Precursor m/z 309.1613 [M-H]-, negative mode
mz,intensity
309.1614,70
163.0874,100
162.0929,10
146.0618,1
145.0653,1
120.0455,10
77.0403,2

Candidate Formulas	C19H22N2O2 (+1.4 ppm), C18H27ClO2 (-4.5 ppm), C13H24F2N2O4 (-5.9 ppm), C14H28FO4P (-7.6 ppm); 25 CHNOPSFCl formulas within 10 ppm
Formula	C19H22N2O2
Precursor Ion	C19H21N2O2-
Fragments	163.0874 C9H11N2O-, 162.0929 C10H12NO-, 120.0455 C7H6NO-
Smiles	CC(CC(=O)NCCNC(=O)c1ccccc1)c1ccccc1
Instrument	Bruker timsTOF Pro 2
Collision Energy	20/40/60 eV combined
Ccs	178.4
